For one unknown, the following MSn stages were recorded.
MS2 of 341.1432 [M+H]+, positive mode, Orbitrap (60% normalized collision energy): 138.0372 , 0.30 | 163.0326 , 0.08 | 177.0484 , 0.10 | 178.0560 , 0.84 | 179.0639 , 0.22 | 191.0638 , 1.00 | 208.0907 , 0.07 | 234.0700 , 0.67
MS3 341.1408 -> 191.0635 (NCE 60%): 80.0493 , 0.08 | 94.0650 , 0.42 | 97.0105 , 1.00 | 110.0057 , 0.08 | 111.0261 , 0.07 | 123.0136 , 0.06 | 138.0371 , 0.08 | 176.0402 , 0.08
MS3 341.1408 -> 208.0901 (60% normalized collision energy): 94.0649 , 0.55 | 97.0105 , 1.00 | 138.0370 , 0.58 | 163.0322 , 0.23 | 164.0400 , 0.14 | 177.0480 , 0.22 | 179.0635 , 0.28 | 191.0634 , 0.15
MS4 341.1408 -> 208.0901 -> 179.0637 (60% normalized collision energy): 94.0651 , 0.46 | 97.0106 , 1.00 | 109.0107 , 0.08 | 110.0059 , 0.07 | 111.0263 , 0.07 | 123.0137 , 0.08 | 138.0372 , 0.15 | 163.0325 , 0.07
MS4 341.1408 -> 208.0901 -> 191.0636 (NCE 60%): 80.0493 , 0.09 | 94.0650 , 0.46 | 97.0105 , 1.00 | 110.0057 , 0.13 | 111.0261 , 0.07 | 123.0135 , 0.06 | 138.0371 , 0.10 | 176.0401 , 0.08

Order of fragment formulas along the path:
C18H21N4OS+ -(C8H10N2O)-> C10H11N2S+
C18H21N4OS+ -(C8H7NO)-> C10H14N3S+ -(CH3N)-> C9H11N2S+
C18H21N4OS+ -(C8H7NO)-> C10H14N3S+ -(H3N)-> C10H11N2S+
1. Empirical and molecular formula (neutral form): C18H20N4OS
2. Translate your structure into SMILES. Cc1ccccc1NC(=O)NCCc1nc(-c2cccs2)cn1C
